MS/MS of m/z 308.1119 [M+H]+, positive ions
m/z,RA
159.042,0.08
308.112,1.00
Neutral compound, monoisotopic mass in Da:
307.1045
Which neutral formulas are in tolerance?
C10H18ClN5O4 (-0.4 ppm), C14H12F3N5 (+0.5 ppm), C7H19ClFN5O5 (-4.1 ppm); 16 CHNOPSFCl formulas within 5 ppm
Which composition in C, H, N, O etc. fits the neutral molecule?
C14H12F3N5
Main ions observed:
159.042 C8H6F3+
Substructures:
benzene ring, pyrimidine, trifluoromethyl
Connectivity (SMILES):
Cc1cc(NCc2ccc(C(F)(F)F)cc2)n2ncnc2n1
MS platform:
Orbitrap ID-X
Collision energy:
NCE 20%
